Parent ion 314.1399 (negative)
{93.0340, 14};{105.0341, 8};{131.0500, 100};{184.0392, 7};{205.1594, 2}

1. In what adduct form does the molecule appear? [M-H]-
2. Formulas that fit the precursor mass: C18H21NO4 (+0.4 ppm), C15H22FNO5 (-3.3 ppm), C8H22FN7O3S (-5.4 ppm), C12H26ClNO6 (+7.3 ppm); 35 CHNOPSFCl formulas within 10 ppm
3. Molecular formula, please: C18H21NO4
4. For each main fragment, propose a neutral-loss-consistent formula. 184.0392 C11H6NO2-; 131.0500 C9H7O-; 93.0340 C6H5O-
5. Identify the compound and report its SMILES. Cc1oc2ccccc2c1C(=O)NC1CC(O)C12CCOCC2
6. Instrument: Bruker timsTOF Pro 2
7. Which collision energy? 60 eV
8. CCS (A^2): 176.7
